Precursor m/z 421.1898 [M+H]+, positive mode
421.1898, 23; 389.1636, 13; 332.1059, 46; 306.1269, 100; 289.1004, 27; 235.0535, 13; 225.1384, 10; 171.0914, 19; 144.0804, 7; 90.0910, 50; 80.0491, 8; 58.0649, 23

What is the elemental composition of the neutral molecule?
C20H28N4O4S
What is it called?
1-(3-METHOXYPROPYL)-3-[1-(4-METHYL-1,1-DIOXIDO-5-PHENYL-3-ISOTHIAZOLYL)-4-PIPERIDINYL]UREA
Propose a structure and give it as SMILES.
COCCCNC(=O)NC1CCN(C2=NS(=O)(=O)C(c3ccccc3)=C2C)CC1
MS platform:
Orbitrap ID-X
Energy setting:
NCE 20/30/60 merged
